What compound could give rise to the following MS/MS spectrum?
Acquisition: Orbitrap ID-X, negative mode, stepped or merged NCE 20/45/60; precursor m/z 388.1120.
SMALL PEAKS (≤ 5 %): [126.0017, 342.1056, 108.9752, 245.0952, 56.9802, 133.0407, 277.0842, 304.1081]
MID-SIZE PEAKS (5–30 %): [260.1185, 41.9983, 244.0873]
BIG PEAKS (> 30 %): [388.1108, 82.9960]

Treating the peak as [M-H]- leaves a neutral of 388.1120 + 1.0073 = 389.1193 Da.
Mass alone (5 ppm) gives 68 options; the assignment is C22H19N3O2S, error -1.3 ppm, RDBE 15.
Annotated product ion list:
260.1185 C17H14N3-, loss of C5H4O2S
244.0873 C16H10N3-, loss of C6H8O2S
126.0017 C5H4NOS-, loss of C17H14N2O
82.9960 C4H3S-, loss of C18H15N3O2
41.9983 CNO-, loss of C21H18N2OS; cyanate
Output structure CC(C)c1ccc(NC(=O)c2cccs2)c(-c2nc3ccccc3[nH]c2=O)c1, formula C22H19N3O2S.
